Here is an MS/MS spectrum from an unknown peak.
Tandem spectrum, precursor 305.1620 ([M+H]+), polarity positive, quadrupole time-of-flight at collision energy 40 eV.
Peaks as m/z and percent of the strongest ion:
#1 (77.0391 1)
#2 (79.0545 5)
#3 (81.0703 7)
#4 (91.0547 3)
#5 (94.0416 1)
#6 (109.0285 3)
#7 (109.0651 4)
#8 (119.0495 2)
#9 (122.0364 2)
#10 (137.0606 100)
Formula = C15H20N4O3
Smiles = C(=O)(c1ccoc1C(C)C)N1CCCC(c2nnc(N)o2)C1
